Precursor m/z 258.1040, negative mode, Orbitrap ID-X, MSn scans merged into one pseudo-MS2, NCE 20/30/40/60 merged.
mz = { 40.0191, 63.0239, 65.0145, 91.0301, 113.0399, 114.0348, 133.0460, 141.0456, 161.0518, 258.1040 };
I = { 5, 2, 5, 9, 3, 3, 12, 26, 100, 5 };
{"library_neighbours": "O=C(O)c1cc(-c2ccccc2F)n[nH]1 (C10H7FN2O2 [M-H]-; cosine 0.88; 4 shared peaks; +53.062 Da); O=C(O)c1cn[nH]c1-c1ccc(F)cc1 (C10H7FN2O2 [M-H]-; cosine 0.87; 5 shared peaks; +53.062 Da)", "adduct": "[M-H]-", "formula": "C14H14FN3O", "fragments": "161.0518 C9H6FN2-, 141.0456 C9H5N2-, 65.0145 C3HN2-, 40.0191 C2H2N-", "smiles": "O=C(NCC1CC1)c1cc(-c2ccn[nH]2)ccc1F"}
